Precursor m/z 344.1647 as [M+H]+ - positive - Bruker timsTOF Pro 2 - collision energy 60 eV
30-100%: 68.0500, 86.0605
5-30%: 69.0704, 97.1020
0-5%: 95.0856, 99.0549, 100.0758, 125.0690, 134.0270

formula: C15H25N3O4S
smiles: CCc1noc(C2CC(O)CN2S(=O)(=O)CC2CCCCC2)n1
name: (3S,5R)-1-cyclohexylmethanesulfonyl-5-(3-ethyl-1,2,4-oxadiazol-5-yl)pyrrolidin-3-ol
